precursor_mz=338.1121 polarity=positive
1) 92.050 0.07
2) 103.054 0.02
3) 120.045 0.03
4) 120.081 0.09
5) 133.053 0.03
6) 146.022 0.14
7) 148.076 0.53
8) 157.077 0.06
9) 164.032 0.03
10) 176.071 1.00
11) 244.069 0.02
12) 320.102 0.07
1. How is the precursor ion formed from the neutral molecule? [M+H]+
2. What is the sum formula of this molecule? C16H14F3N3O2
3. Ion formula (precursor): C16H15F3N3O2+
4. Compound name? 3-propanamido-N-[6-(trifluoromethyl)pyridin-2-yl]benzamide
5. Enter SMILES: CCC(=O)Nc1cccc(C(=O)Nc2cccc(C(F)(F)F)n2)c1
6. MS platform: Bruker timsTOF Pro 2
7. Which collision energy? 40 eV
8. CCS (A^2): 176.0
